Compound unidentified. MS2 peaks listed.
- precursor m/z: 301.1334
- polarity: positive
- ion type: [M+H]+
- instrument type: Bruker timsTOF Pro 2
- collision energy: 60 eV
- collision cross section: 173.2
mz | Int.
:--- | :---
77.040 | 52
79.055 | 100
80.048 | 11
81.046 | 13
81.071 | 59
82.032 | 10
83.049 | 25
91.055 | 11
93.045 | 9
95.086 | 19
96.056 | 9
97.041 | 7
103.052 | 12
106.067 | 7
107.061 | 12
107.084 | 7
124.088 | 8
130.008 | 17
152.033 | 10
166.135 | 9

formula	C12H20N4O3S
groups	amide
smiles	CC(C(N)=O)S(=O)(=O)c1nc(CCC2CCCC2)n[nH]1
